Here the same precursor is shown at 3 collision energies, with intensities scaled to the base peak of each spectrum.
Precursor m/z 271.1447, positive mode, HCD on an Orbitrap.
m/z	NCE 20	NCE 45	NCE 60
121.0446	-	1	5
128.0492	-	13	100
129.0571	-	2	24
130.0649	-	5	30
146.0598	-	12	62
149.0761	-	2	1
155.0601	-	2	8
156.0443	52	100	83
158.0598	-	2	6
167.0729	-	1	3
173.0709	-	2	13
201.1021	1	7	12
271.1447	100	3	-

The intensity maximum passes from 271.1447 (C16H19N2O2+) at low energy to 128.0492 (C9H6N+) at high energy.
1. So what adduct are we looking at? [M+H]+
2. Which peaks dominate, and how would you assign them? 201.1021 C12H13N2O+, 173.0709 C10H9N2O+, 156.0443 C10H6NO+, 130.0649 C9H8N+, 129.0571 C9H7N+, 128.0492 C9H6N+
3. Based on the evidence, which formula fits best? C16H18N2O2
4. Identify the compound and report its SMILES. CCN(C(=O)c1ccc2cccnc2c1)C1CCOC1
